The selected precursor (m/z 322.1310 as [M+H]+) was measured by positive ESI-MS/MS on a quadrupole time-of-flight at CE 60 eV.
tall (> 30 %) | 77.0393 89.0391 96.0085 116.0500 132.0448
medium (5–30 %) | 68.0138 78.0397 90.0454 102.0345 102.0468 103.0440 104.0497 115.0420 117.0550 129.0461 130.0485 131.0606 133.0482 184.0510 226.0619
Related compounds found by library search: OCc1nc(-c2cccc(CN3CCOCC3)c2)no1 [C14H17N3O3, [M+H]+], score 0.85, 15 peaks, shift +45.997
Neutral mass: 321.1226
Neutral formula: C17H15N5O2
Anyone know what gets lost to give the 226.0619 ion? C5H8N2
SMILES: Cc1cc(C)n(Cc2cccc(-c3noc(-c4ccon4)n3)c2)n1
